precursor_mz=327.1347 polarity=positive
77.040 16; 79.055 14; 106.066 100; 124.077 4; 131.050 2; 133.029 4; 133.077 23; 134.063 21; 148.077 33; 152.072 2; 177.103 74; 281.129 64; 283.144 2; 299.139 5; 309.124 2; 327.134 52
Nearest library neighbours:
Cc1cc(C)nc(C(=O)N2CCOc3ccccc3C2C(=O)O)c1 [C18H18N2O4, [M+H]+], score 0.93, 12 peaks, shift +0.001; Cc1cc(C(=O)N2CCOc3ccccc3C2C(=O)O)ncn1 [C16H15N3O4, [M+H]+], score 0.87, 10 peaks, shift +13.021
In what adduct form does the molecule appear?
[M+H]+
Calculate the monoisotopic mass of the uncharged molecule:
326.1267
What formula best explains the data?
C18H18N2O4
Top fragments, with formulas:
281.129 C17H17N2O2+, 177.103 C10H13N2O+, 106.066 C7H8N+
Signature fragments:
77.040 = phenyl
Detected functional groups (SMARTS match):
carboxylic acid, amide, benzene ring, pyridine
Propose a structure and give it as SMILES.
Cc1cnc(C(=O)N2CCOc3ccccc3C2C(=O)O)cc1C
Which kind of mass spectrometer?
Bruker timsTOF Pro 2
Collision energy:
stepped 20/40/60 eV
CCS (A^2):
175.8
